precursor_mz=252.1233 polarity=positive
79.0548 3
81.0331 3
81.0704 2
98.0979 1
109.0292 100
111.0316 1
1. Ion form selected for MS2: [M+H]+
2. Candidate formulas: C13H17NO4 (+1.1 ppm), C10H18FNO5 (-3.5 ppm), C14H13N5 (-4.3 ppm), C7H18N5O3P (+5.2 ppm), C14H18FNS (+6.5 ppm); 9 CHNOPSFCl formulas within 10 ppm
3. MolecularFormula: C13H17NO4
4. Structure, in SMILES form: Cc1ccc(C(=O)NC2(C(=O)O)CCCCC2)o1
5. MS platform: Bruker timsTOF Pro 2
6. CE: 60 eV
7. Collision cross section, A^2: 152.9
